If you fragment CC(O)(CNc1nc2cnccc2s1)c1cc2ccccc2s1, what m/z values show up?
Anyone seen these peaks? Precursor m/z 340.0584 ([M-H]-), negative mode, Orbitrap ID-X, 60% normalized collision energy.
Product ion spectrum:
major (over 30%): 133.011 135.001 149.004 | moderate (5 to 30%): 70.029 125.017 206.038 | minor (up to 5%): 57.975 82.029 137.017 150.012
